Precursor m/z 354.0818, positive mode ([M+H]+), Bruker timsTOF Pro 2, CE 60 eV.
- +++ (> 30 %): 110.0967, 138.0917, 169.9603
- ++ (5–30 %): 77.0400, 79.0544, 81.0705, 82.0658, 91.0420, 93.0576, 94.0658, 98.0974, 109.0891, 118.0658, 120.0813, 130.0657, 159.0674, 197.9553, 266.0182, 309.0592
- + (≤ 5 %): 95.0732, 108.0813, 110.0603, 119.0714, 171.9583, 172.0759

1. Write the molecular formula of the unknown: C15H20BrN3O2
2. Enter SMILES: CC(C(N)=O)N1CCC(C(=O)Nc2ccc(Br)cc2)CC1
